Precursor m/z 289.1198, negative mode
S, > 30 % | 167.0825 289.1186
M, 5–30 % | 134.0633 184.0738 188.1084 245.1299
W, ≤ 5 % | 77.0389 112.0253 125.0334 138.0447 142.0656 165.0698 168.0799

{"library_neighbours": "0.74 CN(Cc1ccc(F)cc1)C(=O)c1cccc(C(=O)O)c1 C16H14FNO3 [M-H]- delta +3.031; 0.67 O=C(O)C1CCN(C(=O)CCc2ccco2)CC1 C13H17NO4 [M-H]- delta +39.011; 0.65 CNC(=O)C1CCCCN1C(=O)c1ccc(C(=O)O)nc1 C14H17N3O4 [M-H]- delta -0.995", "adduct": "[M-H]-", "candidate_formulas": "C15H18N2O4 (+1.4 ppm), C12H19FN2O5 (-2.5 ppm), C9H20F2N2O6 (-6.4 ppm), C15H21ClF2O (+7.5 ppm), C14H21F2O2P (+8.1 ppm); 28 CHNOPSFCl formulas within 10 ppm", "formula": "C15H18N2O4", "fragments": "245.1299 C14H17N2O2-, 188.1084 C12H14NO-, 168.0799 C12H10N-, 167.0825 C8H11N2O2-", "rdbe": "8", "smiles": "CNC(=O)C1CCCCN1C(=O)c1ccc(C(=O)O)cc1", "instrument": "Bruker timsTOF Pro 2", "collision_energy": "20/40/60 eV combined", "ccs": "173.9"}
